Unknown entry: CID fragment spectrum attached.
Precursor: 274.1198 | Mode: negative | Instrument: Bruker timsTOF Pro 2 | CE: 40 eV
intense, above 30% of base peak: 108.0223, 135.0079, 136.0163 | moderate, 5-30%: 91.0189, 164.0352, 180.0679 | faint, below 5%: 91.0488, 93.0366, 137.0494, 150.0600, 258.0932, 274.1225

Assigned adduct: [M-H]-. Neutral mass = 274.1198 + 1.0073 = 275.1271 Da.
Entry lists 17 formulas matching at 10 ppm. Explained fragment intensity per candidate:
C14H17N3O3 +0.3 ppm, 97%
C8H18N7O2P +4.1 ppm, 96%
C12H16F3N3O +9.2 ppm, 97%
Tie-break: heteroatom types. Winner C14H17N3O3 (+0.3 ppm, RDBE 8); runner-up C12H16F3N3O needs more element kinds.
Diagnostic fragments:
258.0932 C13H12N3O3-, loss of CH4
180.0679 C9H10NO3-, loss of C5H6N2
164.0352 C8H6NO3-, loss of C6H10N2
93.0366 C6H5O-, loss of C8H11N3O2
91.0189 C6H3O-, loss of C8H13N3O2
Correct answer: COc1ccc(C(=O)N(C)Cc2cnn(C)c2)c(O)c1 with formula C14H17N3O3
Closely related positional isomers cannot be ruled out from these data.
